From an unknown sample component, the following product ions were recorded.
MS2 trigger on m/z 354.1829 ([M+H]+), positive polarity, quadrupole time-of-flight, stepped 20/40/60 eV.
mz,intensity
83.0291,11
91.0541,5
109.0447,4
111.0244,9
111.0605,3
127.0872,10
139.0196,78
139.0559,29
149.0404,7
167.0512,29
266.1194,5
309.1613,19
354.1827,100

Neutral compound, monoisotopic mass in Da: 353.1751. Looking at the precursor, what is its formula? C17H25FN3O4+. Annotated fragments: 309.1613 C16H22FN2O3+; 167.0512 C9H8FO2+; 149.0404 C9H6FO+; 139.0559 C8H8FO+; 139.0196 C7H4FO2+; 127.0872 C6H11N2O+; 111.0244 C6H4FO+; 83.0291 C5H4F+. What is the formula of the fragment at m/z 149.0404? C9H6FO+. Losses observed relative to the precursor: CH3NO (formamide (or NH3 + CO)) to 309.1613. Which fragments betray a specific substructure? 109.0447 = fluorobenzyl. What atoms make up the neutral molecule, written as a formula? C17H24FN3O4. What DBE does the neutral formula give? 7. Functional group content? amide, tertiary amine, benzene ring, morpholine, aryl fluoride. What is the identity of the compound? 2-({[4-(2-ethoxy-3-fluorobenzoyl)morpholin-2-yl]methyl}(methyl)amino)acetamide. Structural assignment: CCOc1c(F)cccc1C(=O)N1CCOC(CN(C)CC(N)=O)C1.
